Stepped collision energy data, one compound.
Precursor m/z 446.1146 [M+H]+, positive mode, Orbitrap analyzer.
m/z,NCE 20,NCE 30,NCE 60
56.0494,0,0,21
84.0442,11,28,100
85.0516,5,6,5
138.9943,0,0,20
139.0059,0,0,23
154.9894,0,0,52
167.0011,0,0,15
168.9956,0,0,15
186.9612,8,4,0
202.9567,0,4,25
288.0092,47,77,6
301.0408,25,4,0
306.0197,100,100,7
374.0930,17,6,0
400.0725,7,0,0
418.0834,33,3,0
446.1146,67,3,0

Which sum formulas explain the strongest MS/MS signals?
418.0834 C16H21ClN3O6S+; 374.0930 C15H21ClN3O4S+; 301.0408 C12H14ClN2O3S+; 288.0092 C11H11ClNO4S+; 202.9567 C7H4ClO3S+; 138.9943 C7H4ClO+; 84.0442 C4H6NO+; 56.0494 C3H6N+
Which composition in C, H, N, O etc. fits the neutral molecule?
C18H24ClN3O6S
Give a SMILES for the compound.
CCOC(=O)N1CCN(C(=O)c2ccc(Cl)c(S(=O)(=O)N3CCOCC3)c2)CC1
